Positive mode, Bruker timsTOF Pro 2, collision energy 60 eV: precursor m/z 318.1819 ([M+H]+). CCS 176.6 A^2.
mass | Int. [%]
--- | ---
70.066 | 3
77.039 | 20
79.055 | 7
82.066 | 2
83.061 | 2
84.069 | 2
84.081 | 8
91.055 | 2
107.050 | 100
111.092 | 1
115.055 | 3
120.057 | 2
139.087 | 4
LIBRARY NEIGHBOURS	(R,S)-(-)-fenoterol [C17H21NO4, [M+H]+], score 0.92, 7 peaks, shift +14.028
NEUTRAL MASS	317.1739
FORMULA	C17H23N3O3
DIAGNOSTIC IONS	107.050 = hydroxybenzyl, 91.055 = benzyl/tropylium, 77.039 = phenyl
SMILES	CC(Cc1ccc(O)cc1)NC(=O)N1CCN(C2CC2)C(=O)C1
